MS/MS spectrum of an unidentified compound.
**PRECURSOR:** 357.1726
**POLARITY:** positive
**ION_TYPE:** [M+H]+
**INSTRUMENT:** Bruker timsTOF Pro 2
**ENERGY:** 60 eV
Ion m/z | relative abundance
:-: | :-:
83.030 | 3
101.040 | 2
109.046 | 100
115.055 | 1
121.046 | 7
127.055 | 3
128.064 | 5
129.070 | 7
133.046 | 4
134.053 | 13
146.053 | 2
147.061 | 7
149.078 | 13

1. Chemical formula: C19H21FN4O2
2. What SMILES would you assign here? Nc1nc(O)cc(C2CCN(C(=O)C3(Cc4ccccc4F)CC3)C2)n1
